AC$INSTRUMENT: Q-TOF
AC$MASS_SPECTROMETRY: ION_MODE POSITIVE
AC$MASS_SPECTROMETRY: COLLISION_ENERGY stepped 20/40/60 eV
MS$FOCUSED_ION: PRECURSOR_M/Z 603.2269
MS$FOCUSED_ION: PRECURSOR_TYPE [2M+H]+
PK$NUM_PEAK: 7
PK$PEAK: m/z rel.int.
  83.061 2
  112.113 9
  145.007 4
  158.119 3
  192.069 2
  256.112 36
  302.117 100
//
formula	C12H19N3O4S
rdbe	5
smiles	Cc1[nH]ncc1S(=O)(=O)N1CCCCCCC1C(=O)O
name	1-[(5-methyl-1H-pyrazol-4-yl)sulfonyl]azocane-2-carboxylic acid
